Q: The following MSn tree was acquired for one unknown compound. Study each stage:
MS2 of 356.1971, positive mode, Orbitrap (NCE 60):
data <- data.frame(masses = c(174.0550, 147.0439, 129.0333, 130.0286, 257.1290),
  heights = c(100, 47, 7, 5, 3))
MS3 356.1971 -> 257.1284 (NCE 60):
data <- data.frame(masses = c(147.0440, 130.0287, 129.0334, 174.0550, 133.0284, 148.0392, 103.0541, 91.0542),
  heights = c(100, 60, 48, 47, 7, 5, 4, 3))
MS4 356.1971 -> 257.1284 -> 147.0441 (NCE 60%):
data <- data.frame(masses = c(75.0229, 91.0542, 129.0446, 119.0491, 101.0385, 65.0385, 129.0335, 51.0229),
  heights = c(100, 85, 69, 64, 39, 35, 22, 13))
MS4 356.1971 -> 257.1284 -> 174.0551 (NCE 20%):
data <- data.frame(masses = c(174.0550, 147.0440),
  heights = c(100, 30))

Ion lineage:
C20H26N3O3+ -(C5H9NO)-> C15H17N2O2+ -(C5H9N)-> C10H8NO2+
Fragmented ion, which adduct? [M+H]+
Proposed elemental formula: C20H25N3O3
What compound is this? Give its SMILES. O=C1c2ccccc2C(=O)N1CCN1CCCC(N2CCCCC2=O)C1
